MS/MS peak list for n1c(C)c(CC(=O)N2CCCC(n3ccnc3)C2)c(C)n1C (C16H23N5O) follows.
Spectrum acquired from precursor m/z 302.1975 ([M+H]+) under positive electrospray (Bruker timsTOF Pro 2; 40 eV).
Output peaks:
123.092 100
84.081 74
151.087 27
234.160 4
Collision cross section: 164.3
